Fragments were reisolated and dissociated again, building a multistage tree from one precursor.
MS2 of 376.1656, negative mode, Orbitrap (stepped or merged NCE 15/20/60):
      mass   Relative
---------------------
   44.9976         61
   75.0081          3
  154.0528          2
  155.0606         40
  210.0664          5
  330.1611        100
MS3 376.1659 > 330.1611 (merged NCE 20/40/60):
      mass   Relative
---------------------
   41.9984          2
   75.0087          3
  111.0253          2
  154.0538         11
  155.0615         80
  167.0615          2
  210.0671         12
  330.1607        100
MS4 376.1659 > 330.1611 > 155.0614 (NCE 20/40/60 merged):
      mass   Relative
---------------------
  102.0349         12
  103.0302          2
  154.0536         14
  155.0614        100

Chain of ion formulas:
C22H22N3O3- -(CH2O2)-> C21H20N3O- -(C11H13NO)-> C10H7N2-
Which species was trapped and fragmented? [M+HCOO]-. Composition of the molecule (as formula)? C21H21N3O. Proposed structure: CCCc1ccc(C(=O)NCc2cccnc2-c2ccncc2)cc1.
